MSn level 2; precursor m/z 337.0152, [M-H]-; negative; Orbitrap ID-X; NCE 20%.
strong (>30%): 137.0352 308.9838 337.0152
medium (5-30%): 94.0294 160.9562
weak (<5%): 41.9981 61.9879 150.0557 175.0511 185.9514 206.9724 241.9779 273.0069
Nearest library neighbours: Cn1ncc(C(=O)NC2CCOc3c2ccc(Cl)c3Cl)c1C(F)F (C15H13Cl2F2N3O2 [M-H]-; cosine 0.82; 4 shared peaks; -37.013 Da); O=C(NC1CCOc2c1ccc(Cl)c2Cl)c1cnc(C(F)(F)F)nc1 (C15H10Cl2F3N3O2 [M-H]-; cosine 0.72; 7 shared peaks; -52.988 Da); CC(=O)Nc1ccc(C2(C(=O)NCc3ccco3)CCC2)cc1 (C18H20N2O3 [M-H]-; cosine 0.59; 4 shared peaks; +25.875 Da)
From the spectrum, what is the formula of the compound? C15H12Cl2N2O3
What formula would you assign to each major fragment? 308.9838 C13H7Cl2N2O3-; 160.9562 C6H3Cl2O-; 137.0352 C6H5N2O2-; 94.0294 C5H4NO-
So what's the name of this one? N-(7,8-dichloro-3,4-dihydro-2H-1-benzopyran-4-yl)-6-oxo-1,6-dihydropyridine-2-carboxamide
Which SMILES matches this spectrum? O=C(NC1CCOc2c1ccc(Cl)c2Cl)c1cccc(=O)[nH]1
